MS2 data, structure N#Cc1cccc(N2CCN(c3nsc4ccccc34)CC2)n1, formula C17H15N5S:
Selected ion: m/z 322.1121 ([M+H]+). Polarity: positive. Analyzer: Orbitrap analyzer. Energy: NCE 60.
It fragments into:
Product m/z,Rel. Int. %,Annotation
109.0105,15,
119.0602,16,C7H7N2+
120.0554,9,C6H6N3+
121.0395,14,
136.0214,29,C7H6NS+
146.0711,100,C8H8N3+
150.0371,12,
177.0480,80,C9H9N2S+
